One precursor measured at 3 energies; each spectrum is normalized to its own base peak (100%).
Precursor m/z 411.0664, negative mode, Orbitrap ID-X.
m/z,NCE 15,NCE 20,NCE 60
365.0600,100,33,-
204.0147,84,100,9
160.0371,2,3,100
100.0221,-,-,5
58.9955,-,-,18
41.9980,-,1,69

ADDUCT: [M+HCOO]-
FRAGMENTS: 365.0600 C14H16F3N2O2S2-, 58.9955 C2H3S-, 41.9980 CNO-
FORMULA: C14H17F3N2O2S2
NAME: 1-[(6-Hydroxy-1,4-dithiepan-6-yl)methyl]-3-[4-(trifluoromethyl)phenyl]urea
SMILES: O=C(NCC1(O)CSCCSC1)Nc1ccc(C(F)(F)F)cc1
